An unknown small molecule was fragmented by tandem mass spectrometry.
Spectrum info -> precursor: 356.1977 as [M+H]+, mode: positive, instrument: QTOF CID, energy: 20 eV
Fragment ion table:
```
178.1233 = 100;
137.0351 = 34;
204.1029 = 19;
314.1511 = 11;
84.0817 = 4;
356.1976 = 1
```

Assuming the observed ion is [M+H]+, M is 356.1977 - 1.0073 = 355.1904 Da.
At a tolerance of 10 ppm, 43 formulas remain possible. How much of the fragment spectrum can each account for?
C17H26FN3O4 -0.9 ppm, 91%
C20H25N3O3 +2.3 ppm, 98%
C14H26N7O2P +5.2 ppm, 91%
Highest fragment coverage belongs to C20H25N3O3, which deviates by +2.3 ppm and has RDBE 10.
Interpretation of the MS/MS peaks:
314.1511 C17H20N3O3+, loss of propene (C3H6)
204.1029 C12H14NO2+, loss of C8H12N2O
178.1233 C11H16NO+, loss of C9H10N2O2
137.0351 C6H5N2O2+, loss of C14H21NO
84.0817 C5H10N+, loss of C15H16N2O3; tetrahydropyridinium (piperidine type)
Substructure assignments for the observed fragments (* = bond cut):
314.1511 *Oc1ncccc1NC(=O)N1CCC(Oc2ccccc2)CC1
204.1029 *C(=O)N1CCC(Oc2ccccc2)CC1
178.1233 *N1CCC(Oc2ccccc2)CC1
137.0351 *Oc1ncccc1NC(*)=O
Our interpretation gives 4-phenoxy-N-[2-(propan-2-yloxy)pyridin-3-yl]piperidine-1-carboxamide (C20H25N3O3): CC(C)Oc1ncccc1NC(=O)N1CCC(Oc2ccccc2)CC1
